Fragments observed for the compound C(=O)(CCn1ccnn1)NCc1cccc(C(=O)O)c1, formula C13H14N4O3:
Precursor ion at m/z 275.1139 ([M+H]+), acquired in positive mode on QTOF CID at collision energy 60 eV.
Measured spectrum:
strong (over 30%): m/z 77.040, 89.039, 135.045
medium (5 to 30%): m/z 79.055, 90.047, 91.054, 103.055, 107.050, 115.055, 117.034, 130.066
weak (up to 5%): m/z 102.048, 118.042, 128.050, 131.050, 133.029
Ion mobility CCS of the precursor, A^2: 155.8
